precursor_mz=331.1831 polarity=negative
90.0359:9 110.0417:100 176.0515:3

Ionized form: [M-H]-. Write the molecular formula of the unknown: C19H25FN2O2. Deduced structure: CC1CC1C(=O)Nc1ccc(F)cc1C(=O)NC1CCCCCC1. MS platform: Bruker timsTOF Pro 2. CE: 60 eV. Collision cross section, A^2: 183.1.
